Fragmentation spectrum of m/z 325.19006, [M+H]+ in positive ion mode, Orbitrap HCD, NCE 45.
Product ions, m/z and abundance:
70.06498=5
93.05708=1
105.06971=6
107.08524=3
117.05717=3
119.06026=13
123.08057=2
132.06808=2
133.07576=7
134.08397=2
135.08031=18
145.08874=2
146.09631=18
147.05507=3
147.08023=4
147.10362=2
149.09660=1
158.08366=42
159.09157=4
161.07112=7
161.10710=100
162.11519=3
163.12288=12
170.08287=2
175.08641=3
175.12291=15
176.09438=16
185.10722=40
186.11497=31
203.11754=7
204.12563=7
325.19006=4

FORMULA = C20H24N2O2
SMILES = c1(N2CCCC2)ccccc1NC(=O)COc1cccc(C)c1C
NAME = 2-(2,3-dimethylphenoxy)-N-(2-pyrrolidin-1-ylphenyl)acetamide
